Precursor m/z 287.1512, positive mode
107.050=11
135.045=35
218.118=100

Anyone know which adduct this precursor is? [M+H]+. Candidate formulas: C12H19FN4O3 (-0.7 ppm), C14H23ClN2O2 (-3.1 ppm), C15H18N4O2 (+3.3 ppm), C12H22ClF3N2 (+5.5 ppm), C14H22O6 (+8.0 ppm); 22 CHNOPSFCl formulas within 10 ppm. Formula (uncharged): C15H18N4O2. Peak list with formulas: 218.118 C13H16NO2+, 135.045 C8H7O2+, 107.050 C7H7O+. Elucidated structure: O=C(c1ccoc1C1CC1)N1CCCC1Cn1ccnn1. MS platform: Bruker timsTOF Pro 2. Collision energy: 20 eV. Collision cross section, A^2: 167.0.
